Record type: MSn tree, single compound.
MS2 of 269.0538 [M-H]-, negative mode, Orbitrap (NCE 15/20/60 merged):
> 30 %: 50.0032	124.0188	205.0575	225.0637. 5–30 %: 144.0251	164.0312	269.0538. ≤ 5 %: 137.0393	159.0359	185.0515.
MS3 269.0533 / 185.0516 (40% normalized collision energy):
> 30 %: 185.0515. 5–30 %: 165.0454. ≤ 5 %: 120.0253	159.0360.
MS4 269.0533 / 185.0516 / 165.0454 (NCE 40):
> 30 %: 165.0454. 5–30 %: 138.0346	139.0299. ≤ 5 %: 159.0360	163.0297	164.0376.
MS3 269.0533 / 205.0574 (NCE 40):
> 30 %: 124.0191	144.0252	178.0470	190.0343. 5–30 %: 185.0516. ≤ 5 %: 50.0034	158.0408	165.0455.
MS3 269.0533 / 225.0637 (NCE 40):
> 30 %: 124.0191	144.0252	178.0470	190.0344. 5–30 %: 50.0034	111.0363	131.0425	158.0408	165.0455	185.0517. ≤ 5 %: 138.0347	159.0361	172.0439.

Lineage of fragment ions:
C12H8F3N2O2-, minus CH2F2O2 gives C11H6FN2-, minus FH gives C11H5N2-
C12H8F3N2O2-, minus CHFO2 gives C11H7F2N2-
C12H8F3N2O2-, minus CO2 gives C11H8F3N2-
Top-ranked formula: C12H9F3N2O2
In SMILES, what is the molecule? Cc1nn(-c2cccc(F)c2)c(C(F)F)c1C(=O)O
